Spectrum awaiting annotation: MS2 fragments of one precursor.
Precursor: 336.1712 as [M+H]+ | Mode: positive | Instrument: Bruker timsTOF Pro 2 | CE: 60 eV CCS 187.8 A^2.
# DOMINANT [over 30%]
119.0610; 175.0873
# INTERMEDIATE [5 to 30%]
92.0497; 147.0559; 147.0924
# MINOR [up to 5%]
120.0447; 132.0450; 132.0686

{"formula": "C20H21N3O2", "rdbe": "12", "smiles": "CCn1c(=O)n(CC(=O)Nc2ccc3c(c2)CCC3)c2ccccc21", "name": "N-(2,3-dihydro-1H-inden-5-yl)-2-(3-ethyl-2-oxo-2,3-dihydro-1H-1,3-benzodiazol-1-yl)acetamide"}
